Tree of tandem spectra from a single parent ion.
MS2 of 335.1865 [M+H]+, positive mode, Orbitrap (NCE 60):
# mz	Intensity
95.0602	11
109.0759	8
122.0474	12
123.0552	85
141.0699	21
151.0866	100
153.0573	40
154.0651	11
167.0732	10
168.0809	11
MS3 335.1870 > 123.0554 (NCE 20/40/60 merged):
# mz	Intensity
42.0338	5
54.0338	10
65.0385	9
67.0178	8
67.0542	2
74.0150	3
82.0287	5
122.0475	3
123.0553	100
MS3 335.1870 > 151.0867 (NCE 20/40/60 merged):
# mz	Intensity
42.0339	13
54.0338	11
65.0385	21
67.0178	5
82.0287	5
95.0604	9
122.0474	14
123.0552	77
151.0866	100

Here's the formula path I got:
C20H23N4O+ -(C14H16N2)-> C6H7N2O+
C20H23N4O+ -(C12H12N2)-> C8H11N2O+
FORMULA: C20H22N4O
SMILES: CCn1nc(C)c(C(=O)N2CC=C(c3ccc(C#N)cc3)CC2)c1C
